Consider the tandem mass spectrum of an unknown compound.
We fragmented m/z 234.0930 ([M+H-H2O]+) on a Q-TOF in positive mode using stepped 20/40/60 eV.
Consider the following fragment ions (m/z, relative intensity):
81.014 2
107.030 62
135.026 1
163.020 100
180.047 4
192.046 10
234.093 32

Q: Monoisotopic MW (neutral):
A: 251.0958
Q: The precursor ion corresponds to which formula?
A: C13H13FNO2+
Q: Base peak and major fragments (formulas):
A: 192.046 C10H7FNO2+, 180.047 C9H7FNO2+, 163.020 C9H4FO2+, 107.030 C7H4F+
Q: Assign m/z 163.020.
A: C9H4FO2+
Q: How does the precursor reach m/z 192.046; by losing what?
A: C3H6
Q: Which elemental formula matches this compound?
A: C13H14FNO3
Q: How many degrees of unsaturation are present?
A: 7
Q: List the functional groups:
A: amide, alcohol, benzene ring, furan, aryl fluoride
Q: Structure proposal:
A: CC(CO)CNC(=O)c1cc2cccc(F)c2o1
